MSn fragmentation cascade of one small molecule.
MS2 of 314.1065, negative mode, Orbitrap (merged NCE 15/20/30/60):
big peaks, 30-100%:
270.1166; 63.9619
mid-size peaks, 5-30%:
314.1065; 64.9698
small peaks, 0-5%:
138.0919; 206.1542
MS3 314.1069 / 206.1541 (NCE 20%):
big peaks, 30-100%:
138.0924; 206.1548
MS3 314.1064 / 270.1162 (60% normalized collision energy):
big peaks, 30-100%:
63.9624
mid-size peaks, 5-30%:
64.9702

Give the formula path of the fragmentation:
C14H20NO5S-, minus CO4S gives C13H20NO-
C14H20NO5S-, minus CO2 gives C13H20NO3S-
Adduct	[M-H]-
Formula	C14H21NO5S
Smiles	O=C(O)C1(C(=O)NCC2CCS(=O)(=O)C2)CC2(CCC2)C1
Name	2-{[(1,1-dioxo-1lambda6-thiolan-3-yl)methyl]carbamoyl}spiro[3.3]heptane-2-carboxylic acid
